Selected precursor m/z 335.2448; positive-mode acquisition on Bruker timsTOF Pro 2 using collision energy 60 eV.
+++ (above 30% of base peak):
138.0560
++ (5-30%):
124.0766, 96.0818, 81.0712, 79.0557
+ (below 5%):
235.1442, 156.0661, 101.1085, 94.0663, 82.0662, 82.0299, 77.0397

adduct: [M+H]+
formula: C18H30N4O2
groups: amide; tertiary amine; piperazine
smiles: CC(C)c1cc(C(=O)N2CCCCC(N3CCN(C)CC3)C2)no1
